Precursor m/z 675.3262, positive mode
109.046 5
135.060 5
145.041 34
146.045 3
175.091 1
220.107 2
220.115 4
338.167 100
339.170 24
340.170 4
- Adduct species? [2M+H]+
- So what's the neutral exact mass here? 337.1590
- Elemental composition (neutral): C20H20FN3O
- Structural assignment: O=C(c1cccc2[nH]ncc12)N1CCC(Cc2cccc(F)c2)CC1
- Identity: 4-{4-[(3-fluorophenyl)methyl]piperidine-1-carbonyl}-1H-indazole
- MS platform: Bruker timsTOF Pro 2
- CE: 60 eV
- CCS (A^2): 264.8
